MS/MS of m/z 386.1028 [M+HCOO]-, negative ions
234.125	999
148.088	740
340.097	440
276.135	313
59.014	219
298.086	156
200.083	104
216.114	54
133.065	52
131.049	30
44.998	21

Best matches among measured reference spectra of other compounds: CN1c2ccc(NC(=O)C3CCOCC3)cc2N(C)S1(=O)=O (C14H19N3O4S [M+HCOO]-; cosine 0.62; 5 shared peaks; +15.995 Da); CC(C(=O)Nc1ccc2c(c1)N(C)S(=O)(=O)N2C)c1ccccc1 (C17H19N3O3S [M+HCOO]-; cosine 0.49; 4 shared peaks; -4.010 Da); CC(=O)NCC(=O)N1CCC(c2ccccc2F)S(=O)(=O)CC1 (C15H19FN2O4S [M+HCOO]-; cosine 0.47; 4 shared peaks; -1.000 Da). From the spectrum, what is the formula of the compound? C14H19N3O5S. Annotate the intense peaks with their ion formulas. 340.097 C14H18N3O5S-; 234.125 C12H16N3O2-; 148.088 C8H10N3-. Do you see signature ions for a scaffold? 59.014 = acetate or sugar cross-ring ion. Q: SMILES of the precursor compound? CC(=O)OC(C)(C)C(=O)Nc1ccc2c(c1)N(C)S(=O)(=O)N2C. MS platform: Orbitrap ID-X, MSn scans merged into one pseudo-MS2. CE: stepped or merged NCE 15/20/40/60.
